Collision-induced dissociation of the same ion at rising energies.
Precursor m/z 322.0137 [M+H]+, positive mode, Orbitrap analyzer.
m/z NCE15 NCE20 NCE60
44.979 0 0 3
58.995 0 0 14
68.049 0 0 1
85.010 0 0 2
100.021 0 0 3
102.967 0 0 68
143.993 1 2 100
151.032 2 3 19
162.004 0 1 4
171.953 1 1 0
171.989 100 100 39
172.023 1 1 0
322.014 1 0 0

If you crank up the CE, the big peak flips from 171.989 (C6H6NOS2+) to 143.993 (C5H6NS2+).
1. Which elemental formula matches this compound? C13H11N3OS3
2. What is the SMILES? Cc1csc(SCC(=O)Nc2nc3ccccc3s2)n1
3. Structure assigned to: N-(1,3-benzothiazol-2-yl)-2-[(4-methyl-1,3-thiazol-2-yl)sulfanyl]acetamide
